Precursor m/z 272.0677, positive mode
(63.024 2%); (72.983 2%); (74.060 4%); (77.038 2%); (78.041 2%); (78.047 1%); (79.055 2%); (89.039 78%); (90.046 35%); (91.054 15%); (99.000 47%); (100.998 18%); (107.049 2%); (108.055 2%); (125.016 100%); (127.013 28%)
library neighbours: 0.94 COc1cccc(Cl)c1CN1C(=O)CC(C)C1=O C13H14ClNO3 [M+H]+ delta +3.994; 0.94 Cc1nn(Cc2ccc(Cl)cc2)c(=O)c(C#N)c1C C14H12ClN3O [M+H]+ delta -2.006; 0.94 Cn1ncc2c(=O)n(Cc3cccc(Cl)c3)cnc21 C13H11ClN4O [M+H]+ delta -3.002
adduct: [M+H]+
candidate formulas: C12H14ClNO4 (-2.6 ppm), C7H11F2N3O6 (-4.3 ppm), C13H9F4NO (-5.9 ppm), C8H18ClN3OS2 (+9.0 ppm); 30 CHNOPSFCl formulas within 10 ppm
formula: C12H14ClNO4
fragments: 125.016 C7H6Cl+, 99.000 C5H4Cl+, 89.039 C7H5+
diagnostic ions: 125.016 = chlorobenzyl
groups: carboxylic acid, amide, benzene ring, aryl chloride
smiles: Cc1cc(Cl)ccc1OCC(=O)N(C)CC(=O)O
instrument: Bruker timsTOF Pro 2
collision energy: 60 eV
ccs: 163.0
